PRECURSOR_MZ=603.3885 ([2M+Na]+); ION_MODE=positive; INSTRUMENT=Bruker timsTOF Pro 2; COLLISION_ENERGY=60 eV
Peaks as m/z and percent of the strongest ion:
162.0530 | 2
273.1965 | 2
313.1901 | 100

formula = C17H26N2O2
groups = amide, alcohol, pyrrolidine
name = 2-[1-(1,5-dimethyl-1H-pyrrole-2-carbonyl)pyrrolidin-2-yl]cyclohexan-1-ol
smiles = Cc1ccc(C(=O)N2CCCC2C2CCCCC2O)n1C
